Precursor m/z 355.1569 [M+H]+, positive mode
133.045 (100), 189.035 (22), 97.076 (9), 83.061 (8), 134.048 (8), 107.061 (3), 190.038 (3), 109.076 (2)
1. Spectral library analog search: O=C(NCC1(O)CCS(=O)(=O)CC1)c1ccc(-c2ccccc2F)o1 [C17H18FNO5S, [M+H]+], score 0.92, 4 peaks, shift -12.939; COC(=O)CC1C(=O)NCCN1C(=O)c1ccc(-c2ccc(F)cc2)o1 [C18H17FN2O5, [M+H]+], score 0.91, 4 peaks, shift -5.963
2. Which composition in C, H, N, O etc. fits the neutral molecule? C19H19FN4O2
3. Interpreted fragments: 189.035 C11H6FO2+, 133.045 C9H6F+, 107.061 C6H7N2+, 97.076 C5H9N2+, 83.061 C4H7N2+
4. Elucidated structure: Cn1ccnc1C1CNCCN1C(=O)c1ccc(-c2ccc(F)cc2)o1
5. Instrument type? Bruker timsTOF Pro 2
6. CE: 60 eV
7. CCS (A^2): 187.1
